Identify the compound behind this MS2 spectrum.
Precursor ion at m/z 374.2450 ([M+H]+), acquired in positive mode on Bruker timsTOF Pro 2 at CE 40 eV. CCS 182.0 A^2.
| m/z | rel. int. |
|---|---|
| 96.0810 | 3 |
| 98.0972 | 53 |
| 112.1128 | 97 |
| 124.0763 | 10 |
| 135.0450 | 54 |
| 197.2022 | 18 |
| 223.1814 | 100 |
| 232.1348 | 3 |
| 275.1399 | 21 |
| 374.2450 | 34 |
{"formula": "C21H31N3O3", "smiles": "O=C(NCc1cccc2c1OCO2)N1CCCC(CN2CCCCCC2)C1", "name": "3-[(azepan-1-yl)methyl]-N-[(1,3-dioxaindan-4-yl)methyl]piperidine-1-carboxamide"}
